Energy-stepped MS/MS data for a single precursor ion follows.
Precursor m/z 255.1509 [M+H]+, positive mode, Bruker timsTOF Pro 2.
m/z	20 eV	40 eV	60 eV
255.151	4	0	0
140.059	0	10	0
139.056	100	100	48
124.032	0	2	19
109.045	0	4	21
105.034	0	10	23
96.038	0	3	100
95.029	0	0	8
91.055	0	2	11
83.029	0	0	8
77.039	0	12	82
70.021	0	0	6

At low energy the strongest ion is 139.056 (C8H8FO+), but at high energy 96.038 (C6H5F+) outgrows it.
1. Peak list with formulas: 139.056 C8H8FO+, 124.032 C7H5FO+, 109.045 C7H6F+, 105.034 C7H5O+, 96.038 C6H5F+, 77.039 C6H5+
2. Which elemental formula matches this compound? C13H19FN2O2
3. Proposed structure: COc1ccc(CN(C)C(=O)NC(C)C)cc1F
4. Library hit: 1-[(3-fluoro-4-methoxyphenyl)methyl]-1-methyl-3-(propan-2-yl)urea
